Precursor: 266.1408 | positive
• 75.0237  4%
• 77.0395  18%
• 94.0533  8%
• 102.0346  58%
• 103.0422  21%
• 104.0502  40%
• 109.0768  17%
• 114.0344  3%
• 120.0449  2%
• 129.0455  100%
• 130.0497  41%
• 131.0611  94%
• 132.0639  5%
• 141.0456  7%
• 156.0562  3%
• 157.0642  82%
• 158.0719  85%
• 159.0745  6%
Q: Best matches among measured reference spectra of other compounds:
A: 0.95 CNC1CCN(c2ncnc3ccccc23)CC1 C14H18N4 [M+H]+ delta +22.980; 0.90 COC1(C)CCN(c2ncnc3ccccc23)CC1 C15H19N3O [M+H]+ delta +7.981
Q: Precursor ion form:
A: [M+H]+
Q: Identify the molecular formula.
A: C15H15N5
Q: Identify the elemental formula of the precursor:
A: C15H16N5+
Q: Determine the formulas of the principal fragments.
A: 158.0719 C9H8N3+, 157.0642 C9H7N3+, 131.0611 C8H7N2+, 129.0455 C8H5N2+, 102.0346 C7H4N+
Q: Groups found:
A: benzene ring, imidazole, pyrimidine
Q: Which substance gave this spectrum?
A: 4-{1-methyl-1H,4H,5H,6H,7H-imidazo[4,5-c]pyridin-5-yl}quinazoline
Q: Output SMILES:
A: Cn1cnc2c1CCN(c1ncnc3ccccc13)C2
Q: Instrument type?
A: Bruker timsTOF Pro 2
Q: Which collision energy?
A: 60 eV
Q: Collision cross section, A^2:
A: 161.6
